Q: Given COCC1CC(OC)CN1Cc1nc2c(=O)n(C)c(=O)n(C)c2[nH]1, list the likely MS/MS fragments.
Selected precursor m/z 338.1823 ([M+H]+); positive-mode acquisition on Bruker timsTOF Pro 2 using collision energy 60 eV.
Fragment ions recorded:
mass,intensity,assignment
81.0450,63,
82.0655,82,C5H8N+
94.0654,34,C6H8N+
108.0561,93,
114.0915,46,C6H12NO+
136.0508,100,
148.0744,33,
193.0728,59,C8H9N4O2+
CCS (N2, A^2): 182.1
